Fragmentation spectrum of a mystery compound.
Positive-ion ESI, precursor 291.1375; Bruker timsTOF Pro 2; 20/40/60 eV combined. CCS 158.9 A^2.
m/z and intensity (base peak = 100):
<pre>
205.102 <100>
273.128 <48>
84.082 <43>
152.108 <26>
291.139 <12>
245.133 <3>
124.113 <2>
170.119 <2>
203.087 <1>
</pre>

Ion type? [M+H]+
What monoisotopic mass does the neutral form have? 290.1300
Parent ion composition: C12H23N2O4S+
Q: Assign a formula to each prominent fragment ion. 273.128 C12H21N2O3S+, 245.133 C11H21N2O2S+, 205.102 C8H17N2O2S+, 152.108 C9H14NO+, 84.082 C5H10N+
Identify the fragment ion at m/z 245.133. C11H21N2O2S+
Which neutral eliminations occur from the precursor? H2O (water) to 273.128
Marker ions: 84.082 = tetrahydropyridinium (piperidine type)
Which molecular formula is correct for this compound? C12H22N2O4S
What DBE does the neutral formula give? 3
Which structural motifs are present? amide; alcohol; sulfonamide; piperidine
Compound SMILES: CC(C)(O)C(=O)N1CCCC(N2CCCS2(=O)=O)C1
